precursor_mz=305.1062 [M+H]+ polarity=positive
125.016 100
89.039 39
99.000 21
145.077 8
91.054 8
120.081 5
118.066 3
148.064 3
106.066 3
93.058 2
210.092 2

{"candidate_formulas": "C7H19ClFN6O2P (+3.1 ppm), C16H17ClN2O2 (+3.5 ppm), C9H20O11 (-5.4 ppm), C11H23ClFO4P (-5.7 ppm); 51 CHNOPSFCl formulas within 10 ppm", "formula": "C16H17ClN2O2", "fragments": "145.077 C9H9N2+; 125.016 C7H6Cl+; 99.000 C5H4Cl+; 91.054 C7H7+; 89.039 C7H5+", "groups": "amide; methoxy; aniline nitrogen; benzene ring; aryl chloride", "smiles": "Cc1cc(NCc2cc(Cl)ccc2OC)cc(C(N)=O)c1", "instrument": "Bruker timsTOF Pro 2", "collision_energy": "60 eV", "ccs": "168.6"}
